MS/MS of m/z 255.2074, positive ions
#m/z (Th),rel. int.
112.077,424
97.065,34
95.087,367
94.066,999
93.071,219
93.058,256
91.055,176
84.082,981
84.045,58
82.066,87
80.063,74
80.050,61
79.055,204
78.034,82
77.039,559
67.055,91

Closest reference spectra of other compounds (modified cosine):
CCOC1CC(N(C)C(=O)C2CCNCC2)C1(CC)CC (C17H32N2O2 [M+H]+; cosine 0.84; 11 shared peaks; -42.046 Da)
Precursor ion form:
[M+H]+
Formula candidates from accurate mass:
C14H26N2O2 (+2.7 ppm), C7H23FN8O (+8.8 ppm)
Based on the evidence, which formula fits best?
C14H26N2O2
Annotated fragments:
112.077 C6H10NO+, 95.087 C7H11+, 94.066 C6H8N+, 93.071 C7H9+, 93.058 C6H7N+, 84.082 C5H10N+, 79.055 C6H7+, 77.039 C6H5+
Putative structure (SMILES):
COC1(C)CC(NC(=O)C2CCNCC2)C1(C)C
Instrument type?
Bruker timsTOF Pro 2
Energy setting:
60 eV
Collision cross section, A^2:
168.5
